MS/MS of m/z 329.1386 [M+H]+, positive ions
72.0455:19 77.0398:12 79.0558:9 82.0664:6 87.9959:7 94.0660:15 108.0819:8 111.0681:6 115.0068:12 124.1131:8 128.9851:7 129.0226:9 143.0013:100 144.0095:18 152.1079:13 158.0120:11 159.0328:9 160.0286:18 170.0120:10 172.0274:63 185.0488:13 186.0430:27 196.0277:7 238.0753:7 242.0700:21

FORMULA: C14H21ClN4O3
PRECURSOR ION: C14H22ClN4O3+
FRAGMENTS: 242.0700 C10H13ClN3O2+, 186.0430 C7H9ClN3O+, 185.0488 C8H10ClN2O+, 172.0274 C6H7ClN3O+, 160.0286 C5H7ClN3O+, 143.0013 C5H4ClN2O+, 94.0660 C6H8N+, 72.0455 C3H6NO+
SMILES: COc1ncc(Cl)c(N2CCCC(O)(CC(=O)N(C)C)C2)n1
INSTRUMENT: Bruker timsTOF Pro 2
COLLISION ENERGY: 60 eV
CCS: 171.4
